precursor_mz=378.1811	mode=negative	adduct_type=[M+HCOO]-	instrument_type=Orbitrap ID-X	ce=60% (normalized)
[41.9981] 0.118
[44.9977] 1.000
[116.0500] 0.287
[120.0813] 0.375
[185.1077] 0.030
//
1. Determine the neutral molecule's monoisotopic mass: 333.1841
2. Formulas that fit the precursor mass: C14H28N3O4P (+3.5 ppm), C21H23N3O (-3.6 ppm), C13H24FN5O4 (+5.0 ppm); 11 CHNOPSFCl formulas within 5 ppm
3. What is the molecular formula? C21H23N3O
4. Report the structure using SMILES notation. CCc1ccc(NC(=O)N2CCCC2C(C#N)c2ccccc2)cc1
